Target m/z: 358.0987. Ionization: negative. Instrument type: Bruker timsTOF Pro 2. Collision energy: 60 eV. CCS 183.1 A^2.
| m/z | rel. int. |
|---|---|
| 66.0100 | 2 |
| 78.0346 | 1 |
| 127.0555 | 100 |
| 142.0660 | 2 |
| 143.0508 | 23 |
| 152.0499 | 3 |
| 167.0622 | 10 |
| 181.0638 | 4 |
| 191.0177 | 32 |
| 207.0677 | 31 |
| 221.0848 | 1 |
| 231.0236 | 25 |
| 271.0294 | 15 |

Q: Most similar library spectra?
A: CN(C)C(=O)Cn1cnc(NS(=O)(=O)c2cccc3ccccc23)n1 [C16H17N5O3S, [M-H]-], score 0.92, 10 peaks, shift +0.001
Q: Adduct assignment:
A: [M-H]-
Q: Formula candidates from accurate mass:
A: C10H16F3N5O6 (+2.0 ppm), C16H17N5O3S (+2.1 ppm), C11H17F4N5O2S (+5.8 ppm), C13H19ClFN7S (-9.9 ppm); 92 CHNOPSFCl formulas within 10 ppm
Q: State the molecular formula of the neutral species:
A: C16H17N5O3S
Q: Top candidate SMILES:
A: CN(C)C(=O)Cn1cnc(NS(=O)(=O)c2ccc3ccccc3c2)n1
